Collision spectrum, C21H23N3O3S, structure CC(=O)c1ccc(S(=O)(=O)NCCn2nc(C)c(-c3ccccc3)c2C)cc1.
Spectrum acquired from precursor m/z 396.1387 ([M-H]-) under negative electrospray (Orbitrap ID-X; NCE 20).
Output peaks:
{"mass_to_charge": [44.015, 171.093, 264.091, 332.177, 396.139], "i": [0.021, 0.212, 0.028, 0.056, 1.000], "assignment": ["", "C11H11N2-", "", "", "C21H22N3O3S-"]}
